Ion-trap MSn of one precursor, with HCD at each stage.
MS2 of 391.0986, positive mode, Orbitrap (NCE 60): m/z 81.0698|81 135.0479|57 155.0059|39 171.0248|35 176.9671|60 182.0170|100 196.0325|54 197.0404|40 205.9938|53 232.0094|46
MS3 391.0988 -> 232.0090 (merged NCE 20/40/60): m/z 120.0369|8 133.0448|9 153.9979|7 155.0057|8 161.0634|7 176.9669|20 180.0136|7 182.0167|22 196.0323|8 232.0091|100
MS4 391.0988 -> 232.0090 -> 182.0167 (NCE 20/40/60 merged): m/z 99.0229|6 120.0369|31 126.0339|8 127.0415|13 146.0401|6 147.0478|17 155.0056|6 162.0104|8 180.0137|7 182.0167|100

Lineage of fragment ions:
C17H22Cl2FN2O3+ -(C7H13NO3)-> C10H9Cl2FN+ -(CH3Cl)-> C9H6ClFN+
{"adduct": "[M+H]+", "formula": "C17H21Cl2FN2O3", "smiles": "c1c(Cl)c(F)cc(C2CN(C(=O)NC3CCC(O)CC3)CCO2)c1Cl"}
